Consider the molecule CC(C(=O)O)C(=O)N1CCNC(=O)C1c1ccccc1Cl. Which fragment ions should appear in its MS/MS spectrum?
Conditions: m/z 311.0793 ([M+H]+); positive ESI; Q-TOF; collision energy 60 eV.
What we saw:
strong (>30%): 77.039 98.060 103.055 110.999 125.015 156.068 184.063
medium (5-30%): 71.060 83.012 99.055 116.063 130.064 138.993 140.027
